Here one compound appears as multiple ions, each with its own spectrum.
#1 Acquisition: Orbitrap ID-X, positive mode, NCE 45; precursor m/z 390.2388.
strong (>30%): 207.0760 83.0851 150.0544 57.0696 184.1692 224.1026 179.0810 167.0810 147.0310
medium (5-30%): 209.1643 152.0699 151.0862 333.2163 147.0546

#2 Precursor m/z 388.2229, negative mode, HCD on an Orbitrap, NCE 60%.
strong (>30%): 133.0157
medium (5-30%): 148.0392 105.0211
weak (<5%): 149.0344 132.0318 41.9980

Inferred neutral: 389.2315 from 390.2388 as [M+H]+; 389.2302 from 388.2229 as [M-H]-
{"formula": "C21H31N3O4", "fragments": "from the [M+H]+ precursor, 207.0760 C10H11N2O3+; 184.1692 C11H22NO+; 150.0544 C8H8NO2+; 83.0851 C6H11+; 57.0696 C4H9+", "smiles": "COc1cc(C=NNC(=O)C2CCC(C(C)(C)C)CC2)ccc1OCC(N)=O"}
